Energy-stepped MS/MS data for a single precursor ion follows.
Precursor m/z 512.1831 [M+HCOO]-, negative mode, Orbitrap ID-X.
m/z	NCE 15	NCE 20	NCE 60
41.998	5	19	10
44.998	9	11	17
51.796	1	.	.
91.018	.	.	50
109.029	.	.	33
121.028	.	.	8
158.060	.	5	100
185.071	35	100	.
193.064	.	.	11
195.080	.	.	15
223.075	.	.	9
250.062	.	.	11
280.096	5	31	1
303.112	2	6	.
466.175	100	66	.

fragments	44.998 CHO2-, 41.998 CNO-
formula	C28H25N3O4
smiles	CN1C(=O)c2ccccc2C(C(=O)NCCc2c[nH]c3ccccc23)C1c1ccc2c(c1)OCO2
